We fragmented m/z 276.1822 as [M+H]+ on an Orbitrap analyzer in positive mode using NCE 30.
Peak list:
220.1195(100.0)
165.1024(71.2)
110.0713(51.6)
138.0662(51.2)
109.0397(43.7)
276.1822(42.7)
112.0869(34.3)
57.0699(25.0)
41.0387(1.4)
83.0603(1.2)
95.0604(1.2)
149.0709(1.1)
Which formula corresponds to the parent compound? C14H21N5O. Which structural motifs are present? amide; pyrazole. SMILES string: Cc1c(C(=O)N(C)c2cnn(C)c2)cnn1CC(C)C.
